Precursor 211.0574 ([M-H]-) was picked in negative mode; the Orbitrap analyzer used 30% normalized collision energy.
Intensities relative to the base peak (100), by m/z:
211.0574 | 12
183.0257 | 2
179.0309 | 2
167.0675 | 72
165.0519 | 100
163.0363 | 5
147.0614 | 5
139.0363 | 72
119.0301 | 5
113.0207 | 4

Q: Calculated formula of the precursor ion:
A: C11H9F2O2-
Q: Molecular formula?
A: C11H10F2O2
Q: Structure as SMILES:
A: CC1(c2ccc(F)c(F)c2)CC1C(=O)O
